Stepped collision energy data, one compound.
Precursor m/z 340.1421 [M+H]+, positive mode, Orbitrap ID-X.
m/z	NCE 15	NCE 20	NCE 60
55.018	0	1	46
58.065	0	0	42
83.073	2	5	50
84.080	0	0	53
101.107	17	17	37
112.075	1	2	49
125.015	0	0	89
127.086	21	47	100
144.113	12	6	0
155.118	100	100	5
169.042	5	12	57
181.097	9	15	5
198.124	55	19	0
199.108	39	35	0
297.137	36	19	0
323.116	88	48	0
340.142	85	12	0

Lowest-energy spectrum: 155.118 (C8H15N2O+) on top. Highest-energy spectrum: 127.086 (C6H11N2O+) on top.
{"fragments": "323.116 C16H20ClN2O3+, 297.137 C15H22ClN2O2+, 199.108 C9H15N2O3+, 198.124 C9H16N3O2+, 181.097 C9H13N2O2+, 169.042 C9H10ClO+, 155.118 C8H15N2O+, 144.113 C6H14N3O+", "formula": "C16H22ClN3O3", "smiles": "Cc1cc(Cl)ccc1OC(C)C(=O)N1CCCN(C(N)=O)CC1"}
